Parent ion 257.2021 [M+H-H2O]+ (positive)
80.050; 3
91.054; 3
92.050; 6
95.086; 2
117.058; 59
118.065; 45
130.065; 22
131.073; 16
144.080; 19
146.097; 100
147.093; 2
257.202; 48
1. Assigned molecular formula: C17H26N2O
2. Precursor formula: C17H25N2+
3. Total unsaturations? 6
4. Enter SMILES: c1(C(NCC2(O)CCCC2C)C2CCC2)ccccn1
5. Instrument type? Bruker timsTOF Pro 2
6. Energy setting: stepped 20/40/60 eV
7. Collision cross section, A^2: 161.1
